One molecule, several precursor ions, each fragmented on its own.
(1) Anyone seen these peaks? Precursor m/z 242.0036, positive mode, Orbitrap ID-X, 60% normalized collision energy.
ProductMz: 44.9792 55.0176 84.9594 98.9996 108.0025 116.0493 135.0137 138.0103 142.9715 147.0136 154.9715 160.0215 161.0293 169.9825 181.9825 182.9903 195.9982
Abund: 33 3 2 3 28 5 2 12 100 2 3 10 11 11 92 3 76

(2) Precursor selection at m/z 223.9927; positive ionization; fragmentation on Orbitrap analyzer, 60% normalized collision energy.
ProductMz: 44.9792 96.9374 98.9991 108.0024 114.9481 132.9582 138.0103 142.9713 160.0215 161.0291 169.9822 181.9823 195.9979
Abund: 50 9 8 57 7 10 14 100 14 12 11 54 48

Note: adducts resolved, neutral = 240.9963 from 242.0036 as [M+H]+; 240.9960 from 223.9927 as [M+H-H2O]+.
Which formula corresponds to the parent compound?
C10H8ClNO2S
Label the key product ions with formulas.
from the [M+H]+ precursor, 195.9982 C9H7ClNS+; 181.9825 C8H5ClNS+; 169.9825 C7H5ClNS+; 161.0293 C9H7NS+; 160.0215 C9H6NS+
Assigned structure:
O=C(O)CCc1nc2cc(Cl)ccc2s1
Identified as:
3-(5-chloro-1,3-benzothiazol-2-yl)propanoic acid
